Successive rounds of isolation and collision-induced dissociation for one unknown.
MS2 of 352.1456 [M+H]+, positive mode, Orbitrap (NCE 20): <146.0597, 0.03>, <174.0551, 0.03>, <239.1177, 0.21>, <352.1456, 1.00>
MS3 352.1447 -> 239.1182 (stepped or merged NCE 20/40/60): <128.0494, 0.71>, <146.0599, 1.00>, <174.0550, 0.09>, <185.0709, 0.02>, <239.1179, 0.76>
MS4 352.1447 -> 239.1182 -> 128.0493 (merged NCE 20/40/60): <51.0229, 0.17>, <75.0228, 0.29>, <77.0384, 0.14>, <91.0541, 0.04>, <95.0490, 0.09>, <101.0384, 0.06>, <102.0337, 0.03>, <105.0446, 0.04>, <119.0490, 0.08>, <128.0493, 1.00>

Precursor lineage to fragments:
C20H19FN3O2+ -(C5H4FNO)-> C15H15N2O+ -(C6H9NO)-> C9H6N+
1. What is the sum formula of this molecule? C20H18FN3O2
2. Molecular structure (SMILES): O=C(c1ccc2ccccc2n1)N1CCC(COc2ccc(F)cn2)C1
3. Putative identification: 2-(3-{[(5-fluoropyridin-2-yl)oxy]methyl}pyrrolidine-1-carbonyl)quinoline
